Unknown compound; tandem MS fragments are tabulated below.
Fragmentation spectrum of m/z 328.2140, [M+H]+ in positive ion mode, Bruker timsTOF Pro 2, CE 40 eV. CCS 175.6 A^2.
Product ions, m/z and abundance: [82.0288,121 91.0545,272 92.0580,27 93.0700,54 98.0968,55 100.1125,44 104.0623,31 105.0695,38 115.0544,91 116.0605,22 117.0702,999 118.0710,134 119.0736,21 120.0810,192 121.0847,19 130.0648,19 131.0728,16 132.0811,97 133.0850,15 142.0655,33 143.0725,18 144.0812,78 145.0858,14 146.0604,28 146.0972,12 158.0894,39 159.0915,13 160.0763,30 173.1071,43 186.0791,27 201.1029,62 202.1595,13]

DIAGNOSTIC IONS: 91.0545 = benzyl/tropylium
FORMULA: C18H25N5O
GROUPS: amide; tertiary amine; benzene ring; piperidine
SMILES: CC1CCN(Cc2ccc(CNC(=O)c3cnnn3C)cc2)CC1
